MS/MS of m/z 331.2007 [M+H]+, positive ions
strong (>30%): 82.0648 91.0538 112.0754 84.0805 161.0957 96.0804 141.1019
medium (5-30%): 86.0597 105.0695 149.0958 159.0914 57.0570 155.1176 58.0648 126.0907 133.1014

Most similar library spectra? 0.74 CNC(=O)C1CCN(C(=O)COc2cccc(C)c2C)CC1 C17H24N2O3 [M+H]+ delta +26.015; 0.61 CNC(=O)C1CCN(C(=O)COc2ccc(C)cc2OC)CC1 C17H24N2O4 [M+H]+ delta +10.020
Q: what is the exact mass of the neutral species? 330.1943
Molecular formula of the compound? C19H26N2O3
Substructure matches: amide, benzene ring, piperidine
Annotation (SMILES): CNC(=O)C1CCN(C(=O)COc2ccc3c(c2)CCCC3)CC1
Which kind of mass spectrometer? Orbitrap ID-X
Which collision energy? NCE 60
